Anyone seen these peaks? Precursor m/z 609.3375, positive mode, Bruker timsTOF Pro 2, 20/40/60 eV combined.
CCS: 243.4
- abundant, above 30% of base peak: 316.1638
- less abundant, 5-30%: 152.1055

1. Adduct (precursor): [2M+Na]+
2. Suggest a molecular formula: C15H23N3O3
3. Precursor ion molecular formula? C30H46N6NaO6+
4. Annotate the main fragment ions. 316.1638 C15H23N3NaO3+; 152.1055 C7H15NNaO+
5. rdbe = 6
6. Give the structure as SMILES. CCOc1ncccc1NC(=O)N1CCCC1CC(C)O
